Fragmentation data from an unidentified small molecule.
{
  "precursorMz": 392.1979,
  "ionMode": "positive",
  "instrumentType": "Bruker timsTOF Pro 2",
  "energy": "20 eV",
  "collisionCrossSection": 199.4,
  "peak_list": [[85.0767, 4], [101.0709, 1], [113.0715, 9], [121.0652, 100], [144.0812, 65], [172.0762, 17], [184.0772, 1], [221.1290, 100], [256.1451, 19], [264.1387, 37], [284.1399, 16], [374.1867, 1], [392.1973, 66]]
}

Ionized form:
[M+H]+
Neutral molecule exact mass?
391.1896
What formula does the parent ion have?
C23H26N3O3+
What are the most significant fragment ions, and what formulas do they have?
284.1399 C16H18N3O2+; 256.1451 C15H18N3O+; 221.1290 C12H17N2O2+; 172.0762 C11H10NO+; 144.0812 C10H10N+; 121.0652 C8H9O+; 113.0715 C5H9N2O+; 85.0767 C4H9N2+
Anyone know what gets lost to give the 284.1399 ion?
C7H8O
Formula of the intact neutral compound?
C23H25N3O3
Elucidated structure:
COc1ccc(CN2CCC(NC(=O)Cc3c[nH]c4c(C)cccc34)C2=O)cc1
